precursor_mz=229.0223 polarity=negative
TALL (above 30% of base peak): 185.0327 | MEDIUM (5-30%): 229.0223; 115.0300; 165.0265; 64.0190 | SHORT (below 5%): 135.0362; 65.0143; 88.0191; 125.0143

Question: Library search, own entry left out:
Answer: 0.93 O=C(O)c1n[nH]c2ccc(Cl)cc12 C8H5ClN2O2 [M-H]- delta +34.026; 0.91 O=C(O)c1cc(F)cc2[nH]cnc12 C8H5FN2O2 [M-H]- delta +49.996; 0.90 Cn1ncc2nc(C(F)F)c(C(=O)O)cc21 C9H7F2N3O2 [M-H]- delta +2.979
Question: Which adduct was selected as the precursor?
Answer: [M-H]-
Question: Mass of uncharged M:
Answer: 230.0303
Question: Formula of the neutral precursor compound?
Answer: C9H5F3N2O2
Question: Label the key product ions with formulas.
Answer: 185.0327 C8H4F3N2-; 165.0265 C8H3F2N2-; 115.0300 C7H3N2-
Question: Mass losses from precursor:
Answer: CO2 (carbon dioxide) to 185.0327
Question: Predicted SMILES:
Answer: O=C(O)c1ccc2nc(C(F)(F)F)[nH]c2c1
Question: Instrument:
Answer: Orbitrap ID-X, MSn scans merged into one pseudo-MS2
Question: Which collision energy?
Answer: stepped or merged NCE 20/40/45/60
